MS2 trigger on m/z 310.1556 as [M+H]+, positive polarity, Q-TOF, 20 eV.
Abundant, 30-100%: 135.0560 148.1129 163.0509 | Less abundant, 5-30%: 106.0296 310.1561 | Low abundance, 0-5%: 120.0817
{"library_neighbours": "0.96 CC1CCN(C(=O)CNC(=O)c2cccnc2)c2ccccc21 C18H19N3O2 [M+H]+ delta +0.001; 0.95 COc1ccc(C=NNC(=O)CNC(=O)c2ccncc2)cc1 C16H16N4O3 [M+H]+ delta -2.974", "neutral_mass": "309.1477", "candidate_formulas": "C18H19N3O2 (+1.9 ppm), C8H20FN9OS (-4.0 ppm), C14H25ClFNO3 (-7.7 ppm); 27 CHNOPSFCl formulas within 10 ppm", "formula": "C18H19N3O2", "smiles": "Cc1ccc2c(c1)N(C(=O)CNC(=O)c1cccnc1)CCC2"}
